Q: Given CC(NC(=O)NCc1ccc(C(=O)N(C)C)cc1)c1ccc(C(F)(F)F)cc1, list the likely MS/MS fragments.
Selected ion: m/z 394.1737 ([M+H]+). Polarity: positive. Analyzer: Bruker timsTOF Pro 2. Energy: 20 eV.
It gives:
```
162.092 = 6
170.079 = 68
173.058 = 5 <C9H8F3+>
205.098 = 33 <C11H13N2O2+>
222.125 = 67 <C11H16N3O2+>
354.163 = 2 <C20H21FN3O2+>
374.168 = 100 <C20H22F2N3O2+>
394.174 = 42 <C20H23F3N3O2+>
```
CCS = 185.3
